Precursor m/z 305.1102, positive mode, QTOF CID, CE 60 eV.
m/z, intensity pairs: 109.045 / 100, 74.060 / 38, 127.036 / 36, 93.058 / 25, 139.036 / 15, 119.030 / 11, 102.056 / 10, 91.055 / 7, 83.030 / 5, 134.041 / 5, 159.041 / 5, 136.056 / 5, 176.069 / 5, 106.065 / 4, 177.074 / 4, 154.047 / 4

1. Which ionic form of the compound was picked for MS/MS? [M+H]+
2. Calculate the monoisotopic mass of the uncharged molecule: 304.1035
3. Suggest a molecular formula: C13H15F3N2O3
4. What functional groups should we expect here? amide; alcohol; benzene ring; trifluoromethyl
5. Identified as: N-(2-hydroxyethyl)-N-methyl-N'-[3-(2,2,2-trifluoroethyl)phenyl]ethanediamide
6. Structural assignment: CN(CCO)C(=O)C(=O)Nc1cccc(CC(F)(F)F)c1
